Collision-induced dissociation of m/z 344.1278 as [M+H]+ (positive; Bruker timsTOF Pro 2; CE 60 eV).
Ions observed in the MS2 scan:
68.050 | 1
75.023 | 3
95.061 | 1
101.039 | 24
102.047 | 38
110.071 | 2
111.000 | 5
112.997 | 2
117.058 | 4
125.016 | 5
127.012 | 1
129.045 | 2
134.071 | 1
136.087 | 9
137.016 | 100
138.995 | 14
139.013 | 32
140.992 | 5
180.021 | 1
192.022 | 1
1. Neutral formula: C17H18ClN5O
2. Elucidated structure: Cc1nc2n(n1)CC(NCc1ncc(-c3ccc(Cl)cc3)o1)CC2
